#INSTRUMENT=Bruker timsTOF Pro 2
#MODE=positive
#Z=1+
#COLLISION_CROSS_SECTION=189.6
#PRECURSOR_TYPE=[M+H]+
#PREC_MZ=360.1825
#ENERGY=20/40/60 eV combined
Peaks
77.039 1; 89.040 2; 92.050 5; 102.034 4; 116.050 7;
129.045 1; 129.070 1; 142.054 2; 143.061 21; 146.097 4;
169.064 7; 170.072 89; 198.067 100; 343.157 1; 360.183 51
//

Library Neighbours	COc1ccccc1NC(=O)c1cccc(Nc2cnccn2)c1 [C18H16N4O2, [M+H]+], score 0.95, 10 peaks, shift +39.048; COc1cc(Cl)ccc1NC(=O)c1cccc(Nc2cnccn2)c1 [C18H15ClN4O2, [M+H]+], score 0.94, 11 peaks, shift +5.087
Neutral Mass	359.1746
Formula	C21H21N5O
Precursor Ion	C21H22N5O+
Fragments	198.067 C11H8N3O+, 170.072 C10H8N3+, 143.061 C9H7N2+, 116.050 C8H6N+, 92.050 C6H6N+
Groups	amide, primary amine, aniline nitrogen, benzene ring, pyrrolidine
Name	N-{3-[(3S,4R)-3-amino-4-phenylpyrrolidine-1-carbonyl]phenyl}pyrazin-2-amine
Smiles	c1cc(Nc2cnccn2)cc(C(=O)N2CC(N)C(c3ccccc3)C2)c1
